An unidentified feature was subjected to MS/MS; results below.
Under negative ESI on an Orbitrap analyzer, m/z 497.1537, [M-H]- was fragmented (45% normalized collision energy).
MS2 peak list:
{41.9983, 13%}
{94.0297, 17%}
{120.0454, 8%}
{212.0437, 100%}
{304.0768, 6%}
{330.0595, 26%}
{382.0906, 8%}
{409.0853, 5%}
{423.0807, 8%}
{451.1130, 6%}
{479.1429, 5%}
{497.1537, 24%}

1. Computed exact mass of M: 498.1627
2. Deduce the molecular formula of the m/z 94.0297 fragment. C5H4NO-
3. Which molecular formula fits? C24H21F3N6O3
4. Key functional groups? amide, pyridine, pyrazole, trifluoromethyl
5. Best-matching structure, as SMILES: CCOCCn1cc(C(=O)Nc2ccc(-n3nc(-c4cccnc4)cc3C(F)(F)F)cn2)ccc1=O
